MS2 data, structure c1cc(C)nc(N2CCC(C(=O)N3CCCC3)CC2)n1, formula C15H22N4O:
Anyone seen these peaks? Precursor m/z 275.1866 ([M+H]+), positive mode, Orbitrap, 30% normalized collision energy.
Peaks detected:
>30%: 176.1180 [C10H14N3+] 204.1129 [C11H14N3O+]. 5-30%: 109.0392 122.0710 [C6H8N3+] 151.0862 [C8H11N2O+] 275.1869 [C15H23N4O+].
